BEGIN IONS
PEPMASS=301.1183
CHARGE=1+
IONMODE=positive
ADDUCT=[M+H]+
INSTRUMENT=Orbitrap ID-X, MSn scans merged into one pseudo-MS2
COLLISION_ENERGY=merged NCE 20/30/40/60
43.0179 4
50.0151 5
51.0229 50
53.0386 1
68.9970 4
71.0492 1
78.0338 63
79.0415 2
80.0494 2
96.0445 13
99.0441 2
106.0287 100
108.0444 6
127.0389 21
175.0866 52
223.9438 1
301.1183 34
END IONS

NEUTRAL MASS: 300.1110
CANDIDATE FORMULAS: C16H16N2O4 (+0.1 ppm), C11H16F4N2O3 (+4.4 ppm), C17H12N6 (-4.4 ppm); 20 CHNOPSFCl formulas within 5 ppm
FORMULA: C16H16N2O4
SMILES: Cc1cc(OC2CCN(C(=O)c3cccnc3)C2)cc(=O)o1
